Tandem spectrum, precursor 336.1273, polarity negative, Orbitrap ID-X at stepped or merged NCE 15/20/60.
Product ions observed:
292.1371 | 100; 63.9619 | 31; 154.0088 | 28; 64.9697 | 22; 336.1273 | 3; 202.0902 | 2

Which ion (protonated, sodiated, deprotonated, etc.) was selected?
[M-H]-
Which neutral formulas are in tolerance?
C17H23NO4S (-0.6 ppm), C16H21FN3O2P (-2.9 ppm), C14H24FNO5S (-4.0 ppm), C12H18F3N5O3 (-4.7 ppm); 25 CHNOPSFCl formulas within 5 ppm
What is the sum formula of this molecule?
C17H23NO4S
Can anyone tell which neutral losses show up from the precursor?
CO2 (carbon dioxide) to 292.1371
What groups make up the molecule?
carboxylic acid; sulfonamide; benzene ring; pyrrolidine
Any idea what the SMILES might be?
O=C(O)Cc1cccc(S(=O)(=O)N2CCC(C3CCCC3)C2)c1
